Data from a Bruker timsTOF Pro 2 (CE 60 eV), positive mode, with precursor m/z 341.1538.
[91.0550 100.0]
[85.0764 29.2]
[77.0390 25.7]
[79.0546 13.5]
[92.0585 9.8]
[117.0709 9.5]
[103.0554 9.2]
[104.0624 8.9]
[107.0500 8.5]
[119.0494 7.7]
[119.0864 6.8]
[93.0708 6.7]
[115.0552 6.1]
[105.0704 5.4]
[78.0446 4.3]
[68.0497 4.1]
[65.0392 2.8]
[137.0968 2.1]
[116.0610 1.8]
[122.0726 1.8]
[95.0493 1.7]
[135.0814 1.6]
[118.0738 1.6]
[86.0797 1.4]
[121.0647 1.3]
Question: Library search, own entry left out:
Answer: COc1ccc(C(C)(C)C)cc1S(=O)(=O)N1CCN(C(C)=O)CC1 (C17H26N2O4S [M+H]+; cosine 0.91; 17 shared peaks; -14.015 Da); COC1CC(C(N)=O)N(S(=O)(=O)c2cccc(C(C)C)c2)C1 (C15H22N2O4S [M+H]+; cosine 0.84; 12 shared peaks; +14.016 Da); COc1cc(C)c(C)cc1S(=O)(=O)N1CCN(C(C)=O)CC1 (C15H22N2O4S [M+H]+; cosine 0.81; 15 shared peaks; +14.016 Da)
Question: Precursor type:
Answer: [M+H]+
Question: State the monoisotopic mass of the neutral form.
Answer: 340.1457
Question: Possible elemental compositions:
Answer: C13H22F6O3 (-2.3 ppm), C16H24N2O4S (+2.5 ppm), C16H27ClF2OS (+7.7 ppm), C21H24O2S (-9.3 ppm); 59 CHNOPSFCl formulas within 10 ppm
Question: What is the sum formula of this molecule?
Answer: C16H24N2O4S
Question: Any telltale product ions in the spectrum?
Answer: 91.0550 = benzyl/tropylium, 77.0390 = phenyl
Question: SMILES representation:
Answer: COc1ccc(C(C)C)cc1S(=O)(=O)N1CCN(C(C)=O)CC1
Question: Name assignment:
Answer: 1-{4-[2-methoxy-5-(propan-2-yl)benzenesulfonyl]piperazin-1-yl}ethan-1-one
